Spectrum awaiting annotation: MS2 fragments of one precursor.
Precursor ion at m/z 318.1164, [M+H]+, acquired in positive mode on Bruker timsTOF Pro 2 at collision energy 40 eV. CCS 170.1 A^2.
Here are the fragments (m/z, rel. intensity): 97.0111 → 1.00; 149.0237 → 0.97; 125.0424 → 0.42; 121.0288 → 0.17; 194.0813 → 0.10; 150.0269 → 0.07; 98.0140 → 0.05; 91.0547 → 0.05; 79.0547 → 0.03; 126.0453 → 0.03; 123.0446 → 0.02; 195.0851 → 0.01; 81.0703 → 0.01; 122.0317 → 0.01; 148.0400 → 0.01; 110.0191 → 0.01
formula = C17H19NO3S
smiles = CCN(C(=O)c1cccc(C(=O)O)c1)C(C)Cc1ccsc1
